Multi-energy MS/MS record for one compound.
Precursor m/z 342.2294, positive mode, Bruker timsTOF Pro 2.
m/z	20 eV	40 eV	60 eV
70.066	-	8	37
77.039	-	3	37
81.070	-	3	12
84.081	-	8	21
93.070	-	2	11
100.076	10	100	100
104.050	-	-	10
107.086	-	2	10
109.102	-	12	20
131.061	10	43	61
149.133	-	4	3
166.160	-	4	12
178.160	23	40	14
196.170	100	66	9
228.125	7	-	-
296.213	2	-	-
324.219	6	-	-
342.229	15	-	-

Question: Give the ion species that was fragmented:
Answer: [M+H]+
Question: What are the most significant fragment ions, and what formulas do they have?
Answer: 196.170 C12H22NO+, 178.160 C12H20N+, 166.160 C11H20N+, 109.102 C8H13+, 107.086 C8H11+, 93.070 C7H9+, 84.081 C5H10N+, 81.070 C6H9+
Question: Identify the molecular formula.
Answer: C19H27N5O
Question: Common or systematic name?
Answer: 1-methyl-2-{1-[(1-phenyl-1H-1,2,3,4-tetrazol-5-yl)methyl]pyrrolidin-2-yl}cyclohexan-1-ol
Question: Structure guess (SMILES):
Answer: CC1(O)CCCCC1C1CCCN1Cc1nnnn1-c1ccccc1
